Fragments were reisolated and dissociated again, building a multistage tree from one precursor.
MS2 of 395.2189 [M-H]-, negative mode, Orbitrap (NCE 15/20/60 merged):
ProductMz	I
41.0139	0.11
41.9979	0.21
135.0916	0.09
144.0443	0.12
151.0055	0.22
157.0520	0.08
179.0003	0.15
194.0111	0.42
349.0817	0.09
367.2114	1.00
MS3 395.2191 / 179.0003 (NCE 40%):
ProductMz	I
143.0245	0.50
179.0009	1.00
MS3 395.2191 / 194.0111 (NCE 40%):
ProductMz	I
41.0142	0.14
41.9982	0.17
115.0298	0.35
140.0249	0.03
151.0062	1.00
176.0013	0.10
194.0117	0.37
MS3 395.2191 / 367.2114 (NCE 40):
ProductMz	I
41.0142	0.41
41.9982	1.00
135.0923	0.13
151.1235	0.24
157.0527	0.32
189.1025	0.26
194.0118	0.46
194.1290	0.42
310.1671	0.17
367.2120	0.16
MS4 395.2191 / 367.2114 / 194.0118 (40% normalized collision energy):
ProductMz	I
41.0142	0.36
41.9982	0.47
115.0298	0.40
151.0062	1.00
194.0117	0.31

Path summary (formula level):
C21H27N6O2-, minus N2 gives C21H27N4O2-
Which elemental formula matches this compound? C21H28N6O2. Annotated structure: COc1ccc2[nH]cc(CCNC(=O)CC3(Cn4cnnn4)CCCCC3)c2c1.
